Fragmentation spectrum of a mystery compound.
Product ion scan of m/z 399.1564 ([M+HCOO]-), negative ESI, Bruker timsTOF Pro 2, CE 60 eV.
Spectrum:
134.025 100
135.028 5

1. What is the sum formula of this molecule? C20H22N2O4
2. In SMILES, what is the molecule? CCOc1cccc(CNC(=O)CCCn2c(=O)oc3ccccc32)c1
